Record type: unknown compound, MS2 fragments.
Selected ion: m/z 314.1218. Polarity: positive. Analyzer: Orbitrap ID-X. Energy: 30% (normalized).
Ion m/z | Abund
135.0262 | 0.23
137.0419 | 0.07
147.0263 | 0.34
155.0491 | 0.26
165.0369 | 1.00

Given [M+H-H2O]+, one obtains M = 314.1218 + 17.0033 = 331.1251 Da.
27 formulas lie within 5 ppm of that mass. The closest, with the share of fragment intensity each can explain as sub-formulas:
C15H22FNO4S -0.8 ppm, 86%
C18H21NO3S +2.6 ppm, 100%
C10H17N7O6 +3.2 ppm, 86%
C8H19F2N7O3S +3.8 ppm, 88%
Highest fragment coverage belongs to C18H21NO3S, which deviates by +2.6 ppm and has RDBE 9.
Sub-formulas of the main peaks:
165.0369 C9H9OS+, loss of C9H11NO
147.0263 C9H7S+, loss of C9H13NO2
137.0419 C8H9S+, loss of C10H11NO2
135.0262 C8H7S+, loss of C10H13NO2
Putative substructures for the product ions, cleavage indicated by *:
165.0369 *C(=O)c1ccccc1SCC
137.0419 *c1ccccc1SCC
135.0262 *c1ccccc1SCC
So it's CCSc1ccccc1C(=O)NCC1(O)CCCc2occc21, which fits C18H21NO3S.
